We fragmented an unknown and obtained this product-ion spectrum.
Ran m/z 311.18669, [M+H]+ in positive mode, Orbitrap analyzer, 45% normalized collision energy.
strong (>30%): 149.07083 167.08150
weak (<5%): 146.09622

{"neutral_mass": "310.1794", "precursor_ion": "C18H23N4O+", "fragments": "149.07083 C8H9N2O+", "formula": "C18H22N4O", "rdbe": "10", "groups": "amide; pyridine; piperidine; pyrazole", "smiles": "Cn1nc(C(=O)N2CCC(c3ccccn3)CC2)cc1C1CC1"}
